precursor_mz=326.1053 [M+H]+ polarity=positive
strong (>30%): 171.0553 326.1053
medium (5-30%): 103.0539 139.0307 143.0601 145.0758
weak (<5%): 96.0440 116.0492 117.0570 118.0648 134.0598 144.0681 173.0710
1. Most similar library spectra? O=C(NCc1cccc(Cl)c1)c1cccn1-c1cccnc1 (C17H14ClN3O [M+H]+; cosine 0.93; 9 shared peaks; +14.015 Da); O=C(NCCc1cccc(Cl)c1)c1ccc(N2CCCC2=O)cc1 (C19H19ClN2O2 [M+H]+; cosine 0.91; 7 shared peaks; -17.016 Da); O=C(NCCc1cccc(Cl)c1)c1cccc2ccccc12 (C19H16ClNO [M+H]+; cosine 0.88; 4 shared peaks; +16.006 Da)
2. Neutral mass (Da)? 325.0982
3. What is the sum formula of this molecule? C18H16ClN3O
4. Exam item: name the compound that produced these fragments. N-[2-(4-CHLOROPHENYL)ETHYL]-1-(PYRIDIN-3-YL)-1H-PYRROLE-2-CARBOXAMIDE
5. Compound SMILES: O=C(NCCc1ccc(Cl)cc1)c1cccn1-c1cccnc1
6. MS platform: Orbitrap ID-X
7. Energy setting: merged NCE 20/45/60
